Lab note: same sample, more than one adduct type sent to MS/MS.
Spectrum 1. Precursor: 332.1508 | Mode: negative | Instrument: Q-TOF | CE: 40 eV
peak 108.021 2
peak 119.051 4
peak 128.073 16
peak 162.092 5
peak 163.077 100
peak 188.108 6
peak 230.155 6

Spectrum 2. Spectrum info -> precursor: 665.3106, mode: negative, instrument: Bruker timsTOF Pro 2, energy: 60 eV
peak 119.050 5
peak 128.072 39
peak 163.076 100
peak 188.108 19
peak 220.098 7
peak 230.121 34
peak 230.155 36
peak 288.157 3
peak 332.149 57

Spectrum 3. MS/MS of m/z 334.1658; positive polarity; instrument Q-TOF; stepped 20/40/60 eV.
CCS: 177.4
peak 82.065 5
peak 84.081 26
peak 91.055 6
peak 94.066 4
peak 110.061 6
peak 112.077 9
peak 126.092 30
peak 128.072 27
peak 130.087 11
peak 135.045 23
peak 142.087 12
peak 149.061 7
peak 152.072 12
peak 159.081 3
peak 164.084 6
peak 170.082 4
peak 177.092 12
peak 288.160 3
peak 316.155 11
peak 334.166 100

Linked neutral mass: 333.1581 from 332.1508 as [M-H]-; 333.1589 from 665.3106 as [2M-H]-; 333.1585 from 334.1658 as [M+H]+
Question: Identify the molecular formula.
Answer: C18H23NO5
Question: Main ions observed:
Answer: from the [2M-H]- precursor, 332.149 C18H22NO5-, 230.155 C15H20NO-, 230.121 C14H16NO2-, 163.076 C10H11O2-, 128.072 C6H10NO2-
Question: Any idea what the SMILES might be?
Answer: CC1(C)Cc2cccc(OCC(=O)N3CCCC(C(=O)O)C3)c2O1
Question: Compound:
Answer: 1-{2-[(2,2-dimethyl-2,3-dihydro-1-benzofuran-7-yl)oxy]acetyl}piperidine-3-carboxylic acid
